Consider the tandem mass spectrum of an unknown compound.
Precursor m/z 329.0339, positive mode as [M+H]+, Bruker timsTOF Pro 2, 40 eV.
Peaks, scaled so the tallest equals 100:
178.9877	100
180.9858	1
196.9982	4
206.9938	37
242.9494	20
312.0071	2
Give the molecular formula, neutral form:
C11H12ClF3N2O2S
Please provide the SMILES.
NC1CCN(S(=O)(=O)c2ccc(Cl)c(C(F)(F)F)c2)C1
